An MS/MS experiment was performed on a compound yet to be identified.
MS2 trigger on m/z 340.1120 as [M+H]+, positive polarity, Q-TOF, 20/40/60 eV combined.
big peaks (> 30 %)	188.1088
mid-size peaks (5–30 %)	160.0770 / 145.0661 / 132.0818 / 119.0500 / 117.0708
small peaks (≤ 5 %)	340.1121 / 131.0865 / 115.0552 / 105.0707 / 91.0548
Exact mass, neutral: 339.1041. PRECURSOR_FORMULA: C18H18N3O2S+. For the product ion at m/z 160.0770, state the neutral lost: C8H8N2OS. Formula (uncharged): C18H17N3O2S. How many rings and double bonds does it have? 12. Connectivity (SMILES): c1ccc2c(c1)COC21CCN(Cc2nc(-c3ccsc3)no2)C1.
